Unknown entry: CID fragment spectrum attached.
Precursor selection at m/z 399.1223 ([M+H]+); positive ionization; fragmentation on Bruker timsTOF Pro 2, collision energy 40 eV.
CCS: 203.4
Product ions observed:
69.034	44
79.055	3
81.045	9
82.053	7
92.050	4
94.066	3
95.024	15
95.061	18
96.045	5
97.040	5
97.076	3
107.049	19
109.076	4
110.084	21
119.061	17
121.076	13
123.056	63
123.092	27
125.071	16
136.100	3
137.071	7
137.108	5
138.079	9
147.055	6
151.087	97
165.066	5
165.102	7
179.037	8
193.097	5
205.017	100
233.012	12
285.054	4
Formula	C20H19ClN4O3
Smiles	CCn1nccc1C1OCCC1c1nc(-c2cc3cc(Cl)cc(C)c3o2)no1
